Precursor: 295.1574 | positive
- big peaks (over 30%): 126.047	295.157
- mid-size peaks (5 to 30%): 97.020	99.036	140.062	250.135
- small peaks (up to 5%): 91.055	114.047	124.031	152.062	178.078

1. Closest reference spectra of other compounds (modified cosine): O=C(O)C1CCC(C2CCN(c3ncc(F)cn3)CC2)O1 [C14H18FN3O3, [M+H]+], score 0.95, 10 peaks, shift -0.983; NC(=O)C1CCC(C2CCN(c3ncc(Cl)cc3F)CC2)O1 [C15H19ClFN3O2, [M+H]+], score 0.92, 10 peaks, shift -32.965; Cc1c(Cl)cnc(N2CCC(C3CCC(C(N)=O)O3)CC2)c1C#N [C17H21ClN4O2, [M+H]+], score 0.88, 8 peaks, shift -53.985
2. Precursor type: [M+H]+
3. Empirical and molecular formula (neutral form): C14H19FN4O2
4. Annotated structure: NC(=O)C1CCC(C2CCN(c3ncc(F)cn3)CC2)O1
5. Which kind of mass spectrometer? Bruker timsTOF Pro 2
6. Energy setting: stepped 20/40/60 eV
7. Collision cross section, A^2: 160.4
